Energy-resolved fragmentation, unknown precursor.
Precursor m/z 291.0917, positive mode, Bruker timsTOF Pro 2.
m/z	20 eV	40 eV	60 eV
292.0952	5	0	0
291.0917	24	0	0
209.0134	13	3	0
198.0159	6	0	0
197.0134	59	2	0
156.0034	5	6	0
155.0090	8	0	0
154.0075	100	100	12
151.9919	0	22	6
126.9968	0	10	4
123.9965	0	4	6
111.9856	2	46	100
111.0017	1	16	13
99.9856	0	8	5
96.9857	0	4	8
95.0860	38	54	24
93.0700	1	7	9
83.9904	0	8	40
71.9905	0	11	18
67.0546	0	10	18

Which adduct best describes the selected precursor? [M+H]+
Assign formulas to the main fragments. 209.0134 C7H5N4O2S+; 197.0134 C6H5N4O2S+; 154.0075 C5H4N3OS+; 151.9919 C5H2N3OS+; 95.0860 C7H11+; 83.9904 C3H2NS+; 67.0546 C5H7+
Identify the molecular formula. C13H14N4O2S
Assigned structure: O=C(NCC12CCCC1C2)c1nnc(-c2cscn2)o1
